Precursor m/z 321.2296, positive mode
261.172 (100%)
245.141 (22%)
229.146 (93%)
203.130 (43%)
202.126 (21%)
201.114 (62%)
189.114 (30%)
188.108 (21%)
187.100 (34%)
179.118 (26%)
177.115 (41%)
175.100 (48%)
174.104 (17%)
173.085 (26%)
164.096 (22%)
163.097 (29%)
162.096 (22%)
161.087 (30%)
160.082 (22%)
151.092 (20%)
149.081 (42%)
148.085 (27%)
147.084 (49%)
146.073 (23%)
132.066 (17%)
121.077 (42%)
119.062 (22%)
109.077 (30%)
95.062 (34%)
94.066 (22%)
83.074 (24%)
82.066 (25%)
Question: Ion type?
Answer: [M+H]+
Question: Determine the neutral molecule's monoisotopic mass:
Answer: 320.2212
Question: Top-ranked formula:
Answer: C17H28N4O2
Question: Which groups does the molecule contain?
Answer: methoxy; piperidine; pyrimidine
Question: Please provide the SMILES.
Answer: O(C)C1CCCN(c2ncnc(N3CCCC(OC)C3)c2C)C1
Question: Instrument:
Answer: Bruker timsTOF Pro 2
Question: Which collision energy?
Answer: 60 eV
Question: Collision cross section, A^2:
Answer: 176.8
